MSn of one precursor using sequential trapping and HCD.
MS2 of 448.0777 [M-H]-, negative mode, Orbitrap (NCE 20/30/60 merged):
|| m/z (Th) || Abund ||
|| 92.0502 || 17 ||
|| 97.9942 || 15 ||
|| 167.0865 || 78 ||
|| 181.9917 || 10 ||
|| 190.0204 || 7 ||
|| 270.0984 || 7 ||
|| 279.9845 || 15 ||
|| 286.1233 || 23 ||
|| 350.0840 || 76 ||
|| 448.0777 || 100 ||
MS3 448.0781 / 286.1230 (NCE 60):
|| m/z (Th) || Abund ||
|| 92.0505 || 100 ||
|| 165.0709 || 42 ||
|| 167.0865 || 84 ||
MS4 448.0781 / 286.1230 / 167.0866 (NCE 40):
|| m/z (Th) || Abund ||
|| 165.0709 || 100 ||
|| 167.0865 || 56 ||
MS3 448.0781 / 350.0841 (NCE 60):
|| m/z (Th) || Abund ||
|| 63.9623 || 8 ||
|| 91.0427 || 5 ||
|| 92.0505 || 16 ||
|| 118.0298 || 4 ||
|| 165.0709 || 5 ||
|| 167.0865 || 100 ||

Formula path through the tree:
C23H18N3O3S2-, minus C3H2N2O2S2 gives C20H16NO-, minus C7H5NO gives C13H11-
C23H18N3O3S2-, minus C3H2N2S gives C20H16NO3S-
{"formula": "C23H19N3O3S2", "smiles": "O=C(Nc1ccc(S(=O)(=O)Nc2nccs2)cc1)C(c1ccccc1)c1ccccc1"}
